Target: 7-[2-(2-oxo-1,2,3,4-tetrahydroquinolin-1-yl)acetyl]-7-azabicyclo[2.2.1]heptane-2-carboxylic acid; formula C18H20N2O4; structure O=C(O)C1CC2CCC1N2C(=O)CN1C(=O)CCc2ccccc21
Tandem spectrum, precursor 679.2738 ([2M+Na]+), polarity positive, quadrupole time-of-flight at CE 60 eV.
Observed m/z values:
# High
351.1320 [C18H20N2NaO4+]
# Mid
210.0530 [C11H9NNaO2+] / 228.0637 [C11H11NNaO3+]
# Low
164.0690 [C7H11NNaO2+]
Collision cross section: 254.1
